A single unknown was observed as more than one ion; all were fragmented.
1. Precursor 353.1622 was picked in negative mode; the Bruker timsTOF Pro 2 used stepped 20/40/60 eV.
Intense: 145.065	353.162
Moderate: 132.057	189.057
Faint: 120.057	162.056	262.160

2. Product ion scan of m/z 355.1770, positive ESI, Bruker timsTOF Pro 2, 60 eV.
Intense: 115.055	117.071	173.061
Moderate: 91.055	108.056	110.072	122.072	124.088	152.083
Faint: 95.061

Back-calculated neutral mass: 354.1695 from 353.1622 as [M-H]-, 354.1697 from 355.1770 as [M+H]+.
What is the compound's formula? C19H22N4O3. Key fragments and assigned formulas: from the [M+H]+ precursor, 173.061 C11H9O2+, 152.083 C7H10N3O+, 122.072 C6H8N3+, 117.071 C9H9+, 115.055 C9H7+. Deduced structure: Cc1cc2cc(C(=O)N(C)CC3OCCC3c3ncn[nH]3)oc2cc1C.
